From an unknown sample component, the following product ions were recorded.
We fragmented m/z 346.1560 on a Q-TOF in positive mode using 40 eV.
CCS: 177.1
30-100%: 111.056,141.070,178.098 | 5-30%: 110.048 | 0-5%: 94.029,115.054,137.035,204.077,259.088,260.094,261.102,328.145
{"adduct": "[M+H]+", "formula": "C21H19N3O2", "smiles": "N#CCCCOc1cccnc1NC(=O)Cc1cccc2ccccc12"}
